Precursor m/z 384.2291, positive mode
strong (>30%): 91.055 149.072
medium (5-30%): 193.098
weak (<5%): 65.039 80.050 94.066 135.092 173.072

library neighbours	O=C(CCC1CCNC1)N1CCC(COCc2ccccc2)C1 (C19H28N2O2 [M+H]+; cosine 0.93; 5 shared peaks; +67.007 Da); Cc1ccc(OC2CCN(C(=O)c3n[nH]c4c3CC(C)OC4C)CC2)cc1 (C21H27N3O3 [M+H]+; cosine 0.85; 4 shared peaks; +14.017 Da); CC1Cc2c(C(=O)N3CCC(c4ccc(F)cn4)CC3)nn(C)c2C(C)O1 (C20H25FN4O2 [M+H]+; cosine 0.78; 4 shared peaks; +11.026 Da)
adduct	[M+H]+
formula	C22H29N3O3
precursor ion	C22H30N3O3+
fragments	193.098 C10H13N2O2+, 149.072 C8H9N2O+, 91.055 C7H7+
smiles	CC1Cc2c(C(=O)N(Cc3ccccc3)CC3(CO)CC3)nn(C)c2C(C)O1
instrument	Bruker timsTOF Pro 2
collision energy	60 eV
ccs	196.3
